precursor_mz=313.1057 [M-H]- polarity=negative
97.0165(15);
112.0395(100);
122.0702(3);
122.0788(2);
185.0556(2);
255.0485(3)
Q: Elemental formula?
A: C14H14N6O3
Q: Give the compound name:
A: 5-(methoxymethyl)-N-[3-(1-methyl-1H-1,2,3,4-tetrazol-5-yl)phenyl]-1,2-oxazole-3-carboxamide
Q: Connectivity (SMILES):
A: COCc1cc(C(=O)Nc2cccc(-c3nnnn3C)c2)no1
Q: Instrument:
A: Bruker timsTOF Pro 2
Q: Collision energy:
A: 40 eV
Q: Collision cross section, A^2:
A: 239.8
